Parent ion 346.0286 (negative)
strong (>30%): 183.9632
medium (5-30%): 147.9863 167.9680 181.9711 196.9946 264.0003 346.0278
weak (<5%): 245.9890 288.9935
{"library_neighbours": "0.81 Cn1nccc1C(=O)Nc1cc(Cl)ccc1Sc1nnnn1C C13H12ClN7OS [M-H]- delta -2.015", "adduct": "[M-H]-", "candidate_formulas": "C21H5F4N (+0.2 ppm), C13H10ClN7OS (+0.8 ppm), C16H11F2N3S2 (-1.1 ppm), C18H7ClFN5 (-4.4 ppm), C10H13F4N3O2S2 (-7.7 ppm); 115 CHNOPSFCl formulas within 10 ppm", "formula": "C13H10ClN7OS", "smiles": "Cn1nnnc1Sc1ccc(Cl)cc1NC(=O)c1cnccn1", "instrument": "Bruker timsTOF Pro 2", "collision_energy": "stepped 20/40/60 eV", "ccs": "183.8"}
